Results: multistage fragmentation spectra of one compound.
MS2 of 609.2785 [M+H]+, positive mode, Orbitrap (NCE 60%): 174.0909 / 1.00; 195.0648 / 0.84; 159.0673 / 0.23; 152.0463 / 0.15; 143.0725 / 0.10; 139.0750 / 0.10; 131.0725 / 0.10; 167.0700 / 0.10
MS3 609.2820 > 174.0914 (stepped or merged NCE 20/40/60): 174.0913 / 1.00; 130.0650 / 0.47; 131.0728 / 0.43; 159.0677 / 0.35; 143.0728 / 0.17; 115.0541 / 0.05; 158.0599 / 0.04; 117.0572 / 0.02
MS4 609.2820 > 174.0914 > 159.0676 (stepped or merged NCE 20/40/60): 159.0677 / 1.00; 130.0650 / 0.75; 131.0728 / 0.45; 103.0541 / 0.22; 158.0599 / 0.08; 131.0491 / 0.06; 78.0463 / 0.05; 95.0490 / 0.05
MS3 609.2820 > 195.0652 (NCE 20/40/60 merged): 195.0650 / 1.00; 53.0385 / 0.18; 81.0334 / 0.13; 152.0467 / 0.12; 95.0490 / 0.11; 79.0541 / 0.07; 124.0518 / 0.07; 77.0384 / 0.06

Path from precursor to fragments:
C33H41N2O9+ -(C22H29NO8)-> C11H12NO+ -(CH3)-> C10H9NO+
C33H41N2O9+ -(C23H30N2O5)-> C10H11O4+
1. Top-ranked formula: C33H40N2O9
2. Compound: reserpine
3. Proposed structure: O(C)C(=O)C1C2CC3c4[nH]c5cc(OC)ccc5c4CCN3CC2CC(OC(=O)c2cc(OC)c(OC)c(OC)c2)C1OC
4. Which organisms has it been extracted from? Rauvolfia serpentina, Rauvolfia verticillata, among others
